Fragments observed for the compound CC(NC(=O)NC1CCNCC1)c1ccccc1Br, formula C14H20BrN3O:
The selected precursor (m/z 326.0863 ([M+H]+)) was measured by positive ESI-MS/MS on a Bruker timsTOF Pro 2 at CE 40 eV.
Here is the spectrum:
above 30% of base peak: m/z 84.0812
5-30%: m/z 101.1079 104.0626 127.0874 182.9813
below 5%: m/z 82.0651 103.0546
CCS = 166.6
